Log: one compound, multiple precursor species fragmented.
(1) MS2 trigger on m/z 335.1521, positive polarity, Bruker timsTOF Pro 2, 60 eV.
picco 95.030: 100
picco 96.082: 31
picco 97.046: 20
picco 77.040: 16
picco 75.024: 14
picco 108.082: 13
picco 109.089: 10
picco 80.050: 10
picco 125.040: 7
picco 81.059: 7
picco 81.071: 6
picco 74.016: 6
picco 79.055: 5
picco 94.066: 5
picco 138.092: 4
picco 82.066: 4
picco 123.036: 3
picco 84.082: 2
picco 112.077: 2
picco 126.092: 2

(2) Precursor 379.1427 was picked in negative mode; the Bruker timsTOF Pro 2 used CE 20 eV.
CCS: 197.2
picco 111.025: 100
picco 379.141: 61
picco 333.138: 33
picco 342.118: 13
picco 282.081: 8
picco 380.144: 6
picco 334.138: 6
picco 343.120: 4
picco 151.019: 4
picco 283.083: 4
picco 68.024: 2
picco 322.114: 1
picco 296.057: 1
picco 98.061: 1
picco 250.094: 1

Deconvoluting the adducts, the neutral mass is 334.1448 from 335.1521 as [M+H]+, 334.1445 from 379.1427 as [M+HCOO]-.
Anyone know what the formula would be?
C16H19FN4O3
Which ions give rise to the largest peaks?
from the [M+H]+ precursor, 125.040 C7H6FO+, 97.046 C6H6F+, 96.082 C6H10N+, 95.030 C6H4F+, 81.071 C6H9+
SMILES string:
O=C(COc1cccc(F)c1)N1CCCC(O)(Cn2ccnn2)C1
